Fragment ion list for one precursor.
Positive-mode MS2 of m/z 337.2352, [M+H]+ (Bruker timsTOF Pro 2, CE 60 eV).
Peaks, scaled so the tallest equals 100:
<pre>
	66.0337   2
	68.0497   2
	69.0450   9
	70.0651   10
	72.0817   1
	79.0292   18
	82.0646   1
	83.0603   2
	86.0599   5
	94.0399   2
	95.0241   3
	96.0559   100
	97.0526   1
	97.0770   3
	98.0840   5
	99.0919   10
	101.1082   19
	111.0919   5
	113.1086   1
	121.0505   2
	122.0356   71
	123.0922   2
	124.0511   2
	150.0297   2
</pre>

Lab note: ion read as [M+H]+, so M = 337.2352 - 1.0073 = 336.2279 Da.
Tolerance 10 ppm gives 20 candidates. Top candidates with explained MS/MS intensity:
C16H28N6O2 +1.6 ppm, 100%
C20H32O4 -6.4 ppm, 64%
C14H27F3N6 +8.9 ppm, 90%
C11H26F2N10 -9.1 ppm, 64%
C16H33FN2O2S +9.7 ppm, 63%
For C16H28N6O2, m/z 150.0297 corresponds to C6H4N3O2+; C14H27F3N6 offers no such fragment.
Fragment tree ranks C16H28N6O2 first (+1.6 ppm, RDBE 6).
Observed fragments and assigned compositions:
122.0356 C5H4N3O+, loss of C11H25N3O
111.0919 C6H11N2+, loss of C10H18N4O2
101.1082 C5H13N2+, loss of C11H16N4O2
99.0919 C5H11N2+, loss of C11H18N4O2
96.0559 C4H6N3+, loss of C12H23N3O2
86.0599 C4H8NO+, loss of C12H21N5O
79.0292 C4H3N2+, loss of C12H26N4O2
70.0651 C4H8N+, loss of C12H21N5O2
69.0450 C3H5N2+, loss of C13H24N4O2
Structural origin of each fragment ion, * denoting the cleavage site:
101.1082 *N1CCN(C)CC1
99.0919 *N1CCN(C)CC1
96.0559 *Cn1ccc(N*)n1
79.0292 *Cn1ccc(*)n1
Verdict: n1c(NC(=O)NC(CC)CC)ccn1CC(=O)N1CCN(C)CC1 (formula C16H28N6O2).
